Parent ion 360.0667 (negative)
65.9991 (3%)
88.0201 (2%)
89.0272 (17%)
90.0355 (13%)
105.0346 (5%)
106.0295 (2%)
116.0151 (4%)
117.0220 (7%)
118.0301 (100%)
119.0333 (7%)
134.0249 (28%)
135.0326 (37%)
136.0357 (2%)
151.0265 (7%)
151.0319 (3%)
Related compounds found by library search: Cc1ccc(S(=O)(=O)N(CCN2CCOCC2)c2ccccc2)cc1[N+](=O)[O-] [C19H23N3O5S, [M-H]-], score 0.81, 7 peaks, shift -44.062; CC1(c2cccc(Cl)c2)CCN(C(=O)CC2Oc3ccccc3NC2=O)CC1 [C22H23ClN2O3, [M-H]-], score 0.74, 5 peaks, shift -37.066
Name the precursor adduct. [M-H]-
Formula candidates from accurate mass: C16H15N3O5S (+2.0 ppm), C19H12ClN5O (+2.6 ppm), C16H15F4NO2S (-5.5 ppm), C13H19N3O5S2 (-7.3 ppm), C11H19ClF2N3O4P (-8.3 ppm); 115 CHNOPSFCl formulas within 10 ppm
Molecular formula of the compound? C16H15N3O5S
Which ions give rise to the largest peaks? 135.0326 C7H5NO2-, 134.0249 C7H4NO2-, 118.0301 C7H4NO-, 90.0355 C6H4N-, 89.0272 C6H3N-
Output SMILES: Cc1ccc(S(=O)(=O)N2c3ccccc3CC2C(N)=O)cc1[N+](=O)[O-]
Instrument: Bruker timsTOF Pro 2
Collision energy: 40 eV
CCS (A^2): 176.2
